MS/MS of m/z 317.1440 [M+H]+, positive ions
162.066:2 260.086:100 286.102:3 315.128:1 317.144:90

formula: C16H20N4OS
smiles: Cc1csc(C(=O)Nc2ccc(N3CCN(C)CC3)nc2)c1
instrument: Bruker timsTOF Pro 2
collision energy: 20 eV
ccs: 183.5
